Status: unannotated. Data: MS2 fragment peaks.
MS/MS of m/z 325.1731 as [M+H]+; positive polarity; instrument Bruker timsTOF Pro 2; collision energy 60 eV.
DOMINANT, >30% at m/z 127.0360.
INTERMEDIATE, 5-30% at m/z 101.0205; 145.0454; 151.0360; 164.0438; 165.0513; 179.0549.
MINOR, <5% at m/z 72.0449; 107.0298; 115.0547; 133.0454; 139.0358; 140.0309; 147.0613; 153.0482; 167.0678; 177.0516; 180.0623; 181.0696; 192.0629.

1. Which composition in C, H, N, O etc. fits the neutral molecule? C17H22F2N2O2
2. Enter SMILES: N(CC1CCC1)C(=O)CN1CC(O)CC1c1ccc(F)c(F)c1
3. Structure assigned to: N-(cyclobutylmethyl)-2-[2-(3,4-difluorophenyl)-4-hydroxypyrrolidin-1-yl]acetamide
